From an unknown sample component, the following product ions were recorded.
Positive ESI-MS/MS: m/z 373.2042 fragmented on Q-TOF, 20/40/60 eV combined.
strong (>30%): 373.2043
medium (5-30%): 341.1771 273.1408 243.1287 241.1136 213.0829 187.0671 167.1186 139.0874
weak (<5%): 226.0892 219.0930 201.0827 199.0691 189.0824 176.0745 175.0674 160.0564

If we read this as [M+H]+, the neutral should be 373.2042 - 1.0073 = 372.1969 Da.
63 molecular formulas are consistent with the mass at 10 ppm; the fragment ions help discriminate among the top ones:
C21H29N2O2P +0.7 ppm, 94%
C20H25FN4O2 +2.1 ppm, 98%
C10H23F3N10O2 +3.1 ppm, 92%
Anyone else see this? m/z 160.0564 fits C10H7FN+ from C20H25FN4O2 but nothing from C21H29N2O2P.
C20H25FN4O2 explains the most fragment signal, so it is taken as the formula (+2.1 ppm, 10 rings plus double bonds).
Main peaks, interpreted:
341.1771 C19H22FN4O+, loss of methanol (CH4O)
243.1287 C15H16FN2+, loss of C5H10N2O2
241.1136 C15H14FN2+, loss of C5H12N2O2
213.0829 C13H10FN2+, loss of C7H16N2O2
187.0671 C11H8FN2+, loss of C9H18N2O2
Final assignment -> 1-{1-[6-fluoro-2-(methoxymethyl)quinolin-4-yl]piperidin-4-yl}-1,3-diazinan-2-one, C20H25FN4O2, COCc1cc(N2CCC(N3CCCNC3=O)CC2)c2cc(F)ccc2n1
